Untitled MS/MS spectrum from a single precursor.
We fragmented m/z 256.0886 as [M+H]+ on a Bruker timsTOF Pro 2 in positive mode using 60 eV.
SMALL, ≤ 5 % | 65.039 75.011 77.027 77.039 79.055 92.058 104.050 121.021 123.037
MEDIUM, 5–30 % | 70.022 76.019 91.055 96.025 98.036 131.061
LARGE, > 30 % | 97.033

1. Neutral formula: C14H10FN3O
2. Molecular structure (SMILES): Cc1ccc(-c2noc(-c3cncc(F)c3)n2)cc1
